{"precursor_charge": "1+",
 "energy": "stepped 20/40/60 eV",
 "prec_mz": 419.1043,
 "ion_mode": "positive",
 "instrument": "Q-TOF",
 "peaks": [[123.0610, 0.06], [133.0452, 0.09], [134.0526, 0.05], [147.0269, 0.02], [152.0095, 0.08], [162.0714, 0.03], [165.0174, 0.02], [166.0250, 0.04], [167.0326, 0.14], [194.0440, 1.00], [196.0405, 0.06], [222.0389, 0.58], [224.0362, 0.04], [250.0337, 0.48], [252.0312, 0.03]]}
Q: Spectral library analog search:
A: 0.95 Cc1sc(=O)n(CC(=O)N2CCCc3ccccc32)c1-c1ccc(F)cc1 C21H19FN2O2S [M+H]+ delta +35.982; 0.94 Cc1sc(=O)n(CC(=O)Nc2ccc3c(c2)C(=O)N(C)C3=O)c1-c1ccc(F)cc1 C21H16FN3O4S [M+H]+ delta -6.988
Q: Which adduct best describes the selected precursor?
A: [M+H]+
Q: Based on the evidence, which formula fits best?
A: C21H17F3N2O2S
Q: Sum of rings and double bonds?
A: 13
Q: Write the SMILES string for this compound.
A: Cc1sc(=O)n(CC(=O)N2CCCc3c(F)cc(F)cc32)c1-c1ccc(F)cc1
